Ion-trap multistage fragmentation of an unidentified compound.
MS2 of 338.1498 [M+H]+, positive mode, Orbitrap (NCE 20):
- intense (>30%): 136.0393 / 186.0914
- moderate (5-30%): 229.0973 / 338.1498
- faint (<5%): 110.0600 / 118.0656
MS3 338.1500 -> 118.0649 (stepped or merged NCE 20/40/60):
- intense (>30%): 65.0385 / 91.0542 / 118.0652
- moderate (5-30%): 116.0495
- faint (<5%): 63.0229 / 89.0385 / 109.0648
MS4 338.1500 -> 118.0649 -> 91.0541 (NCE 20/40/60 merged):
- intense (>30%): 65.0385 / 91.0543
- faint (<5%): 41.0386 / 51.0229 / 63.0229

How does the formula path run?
C19H20N3O3+ -(C11H12N2O3)-> C8H8N+ -(CHN)-> C7H7+
formula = C19H19N3O3
smiles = Cc1ccc(-c2nc(CCNC(=O)c3ccc(=O)n(C)c3)co2)cc1
